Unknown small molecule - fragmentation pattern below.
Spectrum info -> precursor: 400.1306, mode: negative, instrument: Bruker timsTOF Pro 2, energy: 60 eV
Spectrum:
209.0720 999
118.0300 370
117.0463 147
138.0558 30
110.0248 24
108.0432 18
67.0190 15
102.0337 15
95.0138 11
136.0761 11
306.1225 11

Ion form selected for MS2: [M-H]-. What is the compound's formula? C23H19N3O4. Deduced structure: O=C(Nc1ccc(-c2nc3ccccc3o2)cc1)C1CCCN1C(=O)c1ccco1.
